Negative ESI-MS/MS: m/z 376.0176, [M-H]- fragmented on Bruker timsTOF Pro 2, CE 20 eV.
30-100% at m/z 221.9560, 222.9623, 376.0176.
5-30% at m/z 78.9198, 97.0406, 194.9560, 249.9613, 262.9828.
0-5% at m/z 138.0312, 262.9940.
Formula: C13H12BrN7O2
Groups: amide, benzene ring, aryl bromide
Smiles: c1(Br)ccc(-c2nnn(Cc3nc(CC(=O)NC)no3)n2)cc1
Name: 2-(5-{[5-(4-bromophenyl)-2H-1,2,3,4-tetrazol-2-yl]methyl}-1,2,4-oxadiazol-3-yl)-N-methylacetamide
